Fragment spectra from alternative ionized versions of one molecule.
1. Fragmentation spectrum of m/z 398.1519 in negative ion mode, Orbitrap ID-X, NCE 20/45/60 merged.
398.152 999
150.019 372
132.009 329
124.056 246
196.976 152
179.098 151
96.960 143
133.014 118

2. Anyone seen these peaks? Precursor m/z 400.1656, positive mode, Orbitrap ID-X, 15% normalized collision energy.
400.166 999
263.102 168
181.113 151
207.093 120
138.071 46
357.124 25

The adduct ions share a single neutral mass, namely 399.1592 from 398.1519 as [M-H]-, 399.1583 from 400.1656 as [M+H]+.
1. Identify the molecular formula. C21H22FN3O4
2. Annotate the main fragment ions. from the [M+H]+ precursor, 263.102 C13H15N2O4+; 207.093 C11H12FN2O+; 181.113 C10H14FN2+; 138.071 C8H9FN+
3. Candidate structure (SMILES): CC1(C)Oc2ccc(NC(=O)C(=O)N3CCN(c4ccc(F)cc4)CC3)cc2O1
